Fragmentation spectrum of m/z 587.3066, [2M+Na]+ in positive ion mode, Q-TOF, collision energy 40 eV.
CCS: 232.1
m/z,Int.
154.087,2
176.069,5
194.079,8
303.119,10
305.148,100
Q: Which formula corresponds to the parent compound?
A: C14H22N2O4
Q: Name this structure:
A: 2-{1-[2-(2-oxoazepan-1-yl)acetyl]pyrrolidin-2-yl}acetic acid
Q: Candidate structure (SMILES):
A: O=C(O)CC1CCCN1C(=O)CN1CCCCCC1=O
